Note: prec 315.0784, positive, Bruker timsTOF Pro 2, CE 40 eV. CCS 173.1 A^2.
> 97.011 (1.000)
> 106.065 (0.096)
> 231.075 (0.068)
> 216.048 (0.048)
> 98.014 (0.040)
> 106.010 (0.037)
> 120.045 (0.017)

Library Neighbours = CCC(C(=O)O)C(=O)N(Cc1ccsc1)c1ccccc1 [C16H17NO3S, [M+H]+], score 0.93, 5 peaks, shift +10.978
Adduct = [M+H]+
Formula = C14H13F3N2OS
Fragments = 231.075 C10H10F3N2O+; 216.048 C12H10NOS+; 106.065 C7H8N+; 106.010 C3H2F2NO+
Smiles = O=C(NCC(F)(F)F)c1ccc(NCc2cccs2)cc1
Name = 4-{[(thiophen-2-yl)methyl]amino}-N-(2,2,2-trifluoroethyl)benzamide
